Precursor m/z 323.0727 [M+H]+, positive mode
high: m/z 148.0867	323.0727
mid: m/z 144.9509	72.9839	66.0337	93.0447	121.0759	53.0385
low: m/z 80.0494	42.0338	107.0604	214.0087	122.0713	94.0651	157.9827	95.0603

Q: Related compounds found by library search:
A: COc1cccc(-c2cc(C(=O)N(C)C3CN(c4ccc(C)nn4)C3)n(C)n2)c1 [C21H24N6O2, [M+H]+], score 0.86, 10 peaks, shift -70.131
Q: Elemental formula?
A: C14H15ClN4OS
Q: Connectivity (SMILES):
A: Cc1ccc(N2CC(N(C)C(=O)c3ccc(Cl)s3)C2)nn1
Q: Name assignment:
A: 5-chloro-N-methyl-N-[1-(6-methylpyridazin-3-yl)azetidin-3-yl]thiophene-2-carboxamide
Q: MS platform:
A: Orbitrap ID-X, MSn scans merged into one pseudo-MS2
Q: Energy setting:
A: NCE 20/30/40/60 merged
